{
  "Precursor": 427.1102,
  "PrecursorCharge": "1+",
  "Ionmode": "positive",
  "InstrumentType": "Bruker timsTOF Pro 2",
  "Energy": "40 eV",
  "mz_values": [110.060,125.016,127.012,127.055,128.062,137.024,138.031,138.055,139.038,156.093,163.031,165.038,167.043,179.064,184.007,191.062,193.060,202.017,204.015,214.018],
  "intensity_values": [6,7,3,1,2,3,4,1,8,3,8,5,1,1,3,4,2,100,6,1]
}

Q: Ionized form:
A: [M+H]+
Q: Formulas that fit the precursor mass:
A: C12H23ClN8O3S2 (+1.4 ppm), C19H23ClN2O5S (+3.1 ppm), C20H16ClFN6O2 (+5.1 ppm), C18H22ClF3O6 (-6.5 ppm), C10H22ClF3N8OS2 (+7.2 ppm); 277 CHNOPSFCl formulas within 10 ppm
Q: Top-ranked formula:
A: C19H23ClN2O5S
Q: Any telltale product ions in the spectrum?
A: 125.016 = chlorobenzyl
Q: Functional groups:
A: amide; sulfonamide; benzene ring; furan; aryl chloride
Q: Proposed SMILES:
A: Cc1oc(C)c(S(N)(=O)=O)c1C(=O)NCC1(c2cccc(Cl)c2)CCOCC1
